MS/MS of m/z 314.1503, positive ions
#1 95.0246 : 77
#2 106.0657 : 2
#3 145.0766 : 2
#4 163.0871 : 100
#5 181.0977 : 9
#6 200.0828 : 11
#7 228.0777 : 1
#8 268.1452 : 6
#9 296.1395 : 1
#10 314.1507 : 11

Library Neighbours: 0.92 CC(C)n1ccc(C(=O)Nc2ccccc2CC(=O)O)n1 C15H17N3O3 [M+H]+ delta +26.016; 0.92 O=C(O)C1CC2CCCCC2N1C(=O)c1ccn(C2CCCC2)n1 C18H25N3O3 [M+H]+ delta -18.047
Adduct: [M+H]+
Formula: C17H19N3O3
Precursor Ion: C17H20N3O3+
Fragments: 268.1452 C16H18N3O+; 200.0828 C11H10N3O+; 163.0871 C9H11N2O+; 95.0246 C4H3N2O+
Groups: carboxylic acid, amide, benzene ring, pyrazole
Smiles: O=C(O)Cc1cccc(NC(=O)c2ccn(C3CCCC3)n2)c1
Name: 2-[3-(1-cyclopentyl-1H-pyrazole-3-amido)phenyl]acetic acid
Instrument: Bruker timsTOF Pro 2
Collision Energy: 20/40/60 eV combined
Ccs: 176.4
